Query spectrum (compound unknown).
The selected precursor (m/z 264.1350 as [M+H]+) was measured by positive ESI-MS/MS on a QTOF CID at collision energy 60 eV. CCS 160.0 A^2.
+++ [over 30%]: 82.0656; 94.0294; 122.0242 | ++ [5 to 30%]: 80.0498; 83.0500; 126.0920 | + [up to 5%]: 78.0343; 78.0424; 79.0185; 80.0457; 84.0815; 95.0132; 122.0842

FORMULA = C13H17N3O3
SMILES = NC(=O)CC1CCN(C(=O)c2ccc(O)nc2)CC1
